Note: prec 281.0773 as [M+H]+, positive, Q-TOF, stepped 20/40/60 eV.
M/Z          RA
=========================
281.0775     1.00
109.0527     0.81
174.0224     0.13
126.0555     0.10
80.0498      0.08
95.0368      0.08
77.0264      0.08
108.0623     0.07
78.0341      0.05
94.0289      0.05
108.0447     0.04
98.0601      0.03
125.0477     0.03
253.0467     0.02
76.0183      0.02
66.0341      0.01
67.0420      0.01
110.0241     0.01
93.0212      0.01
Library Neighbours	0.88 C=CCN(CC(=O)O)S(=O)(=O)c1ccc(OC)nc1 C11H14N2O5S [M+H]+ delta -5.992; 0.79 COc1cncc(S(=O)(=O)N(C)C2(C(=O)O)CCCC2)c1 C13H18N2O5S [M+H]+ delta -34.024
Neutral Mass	280.0693
Formula	C10H14F2N2O3S
Groups	methoxy; sulfonamide; pyridine
Smiles	CCN(CC(F)F)S(=O)(=O)c1ccc(OC)nc1
